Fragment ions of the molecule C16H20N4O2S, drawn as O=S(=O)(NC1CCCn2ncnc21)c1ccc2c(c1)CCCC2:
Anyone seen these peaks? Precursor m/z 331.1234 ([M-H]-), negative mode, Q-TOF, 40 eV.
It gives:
63.962 112
68.027 290
81.050 48
146.096 109
195.047 71
210.059 999
331.127 257
